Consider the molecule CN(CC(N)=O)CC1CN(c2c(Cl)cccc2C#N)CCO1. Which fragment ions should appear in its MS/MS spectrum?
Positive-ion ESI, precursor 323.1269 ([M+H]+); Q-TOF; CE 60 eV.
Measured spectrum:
102.0347 (33, C7H4N+), 111.0003 (17, C6H4Cl+), 116.0498 (17, C8H6N+), 117.0573 (14, C8H7N+), 135.9957 (12, C7H3ClN+), 138.0111 (32, C7H5ClN+), 143.0602 (13, C9H7N2+), 155.0604 (9, C10H7N2+), 163.0068 (34, C8H4ClN2+), 164.0030 (8), 165.0220 (100, C8H6ClN2+), 179.0366 (21, C9H8ClN2+)
Collision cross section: 169.4
